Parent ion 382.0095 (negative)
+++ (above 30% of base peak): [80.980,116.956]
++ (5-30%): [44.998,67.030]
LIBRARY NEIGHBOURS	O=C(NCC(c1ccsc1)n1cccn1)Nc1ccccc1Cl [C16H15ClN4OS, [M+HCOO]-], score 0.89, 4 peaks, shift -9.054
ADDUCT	[M+HCOO]-
CANDIDATE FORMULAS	C14H4ClN7O2 (-0.6 ppm), C14H12ClN3OS2 (+0.8 ppm), C12H5F6N3S (+1.4 ppm), C10H2F3N9S (+2.1 ppm); 50 CHNOPSFCl formulas within 5 ppm
FORMULA	C14H12ClN3OS2
SMILES	O=C(NCC(c1cccs1)n1cccn1)c1ccc(Cl)s1
INSTRUMENT	Orbitrap ID-X
COLLISION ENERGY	60% (normalized)
